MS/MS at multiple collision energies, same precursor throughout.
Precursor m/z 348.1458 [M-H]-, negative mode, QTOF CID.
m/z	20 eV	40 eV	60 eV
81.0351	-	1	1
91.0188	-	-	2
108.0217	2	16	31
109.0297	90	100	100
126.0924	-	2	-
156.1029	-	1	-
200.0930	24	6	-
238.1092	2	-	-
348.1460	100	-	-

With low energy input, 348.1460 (C18H22NO6-) is the prominent product ion; with high energy input, 109.0297 (C6H5O2-) is.
Formula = C18H23NO6
Name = rac-(2R,5S)-5-{[(2,3-dihydro-1,4-benzodioxin-2-yl)methyl](propyl)carbamoyl}oxolane-2-carboxylic acid
Smiles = CCCN(CC1COc2ccccc2O1)C(=O)C1CCC(C(=O)O)O1
